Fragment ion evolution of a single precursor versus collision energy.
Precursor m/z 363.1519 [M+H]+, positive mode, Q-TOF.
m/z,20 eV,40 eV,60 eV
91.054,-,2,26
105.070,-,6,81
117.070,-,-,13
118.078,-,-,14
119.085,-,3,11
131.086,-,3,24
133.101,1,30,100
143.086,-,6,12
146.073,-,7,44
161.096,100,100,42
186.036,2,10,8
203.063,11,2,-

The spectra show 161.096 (C11H13O+) as the strongest signal at low energy, with 133.101 (C10H13+) taking its place at high energy.
Fragment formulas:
203.063 C8H9F2N2O2+, 186.036 C8H6F2NO2+, 161.096 C11H13O+, 146.073 C10H10O+, 143.086 C11H11+, 133.101 C10H13+, 131.086 C10H11+, 119.085 C9H11+
Composition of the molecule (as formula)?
C19H20F2N2O3
Can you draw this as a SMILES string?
Cc1cc(C)c2c(c1)C(NC(=O)c1cccnc1OCC(F)F)CCO2
